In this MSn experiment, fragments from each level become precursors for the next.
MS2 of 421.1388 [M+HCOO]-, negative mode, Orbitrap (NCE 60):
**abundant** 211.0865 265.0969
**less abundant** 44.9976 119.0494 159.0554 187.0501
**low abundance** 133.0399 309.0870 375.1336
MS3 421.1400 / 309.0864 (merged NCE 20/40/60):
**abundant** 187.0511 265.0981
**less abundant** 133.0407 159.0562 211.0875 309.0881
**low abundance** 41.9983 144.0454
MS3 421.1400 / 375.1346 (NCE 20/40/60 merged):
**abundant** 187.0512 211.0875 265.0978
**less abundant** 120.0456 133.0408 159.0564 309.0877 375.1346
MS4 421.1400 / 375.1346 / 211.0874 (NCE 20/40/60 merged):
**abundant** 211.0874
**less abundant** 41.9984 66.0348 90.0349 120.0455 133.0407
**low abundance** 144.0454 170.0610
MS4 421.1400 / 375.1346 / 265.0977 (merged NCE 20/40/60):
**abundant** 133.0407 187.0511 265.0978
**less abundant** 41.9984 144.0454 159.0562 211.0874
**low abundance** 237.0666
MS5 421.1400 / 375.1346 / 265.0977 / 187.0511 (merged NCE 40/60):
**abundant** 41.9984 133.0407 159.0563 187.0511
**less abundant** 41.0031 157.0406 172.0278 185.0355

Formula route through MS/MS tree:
C23H21N2O6-, minus CH2O2 gives C22H19N2O4-, minus C9H8O3 gives C13H11N2O-
C23H21N2O6-, minus CH2O2 gives C22H19N2O4-, minus C6H6O2 gives C16H13N2O2-
Question: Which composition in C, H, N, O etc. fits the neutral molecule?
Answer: C22H20N2O4
Question: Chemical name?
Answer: 2-oxo-N-{3-[(phenylcarbonyl)amino]phenyl}hexahydro-2H-3,5-methanocyclopenta[b]furan-7-carboxamide
Question: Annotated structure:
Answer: O=C(Nc1cccc(NC(=O)C2C3CC4OC(=O)C2C4C3)c1)c1ccccc1
